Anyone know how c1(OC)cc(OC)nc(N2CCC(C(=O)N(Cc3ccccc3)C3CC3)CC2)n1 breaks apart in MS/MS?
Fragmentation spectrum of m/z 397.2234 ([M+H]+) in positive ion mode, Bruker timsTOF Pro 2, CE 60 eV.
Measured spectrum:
DOMINANT (over 30%): 91.0545 [C7H7+]	139.0507 [C6H7N2O2+]	168.0773 [C7H10N3O2+]	194.0928 [C9H12N3O2+] | INTERMEDIATE (5 to 30%): 69.0451	206.0927 [C10H12N3O2+]	220.1091 [C11H14N3O2+]	222.1243 [C11H16N3O2+]
CCS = 189.6
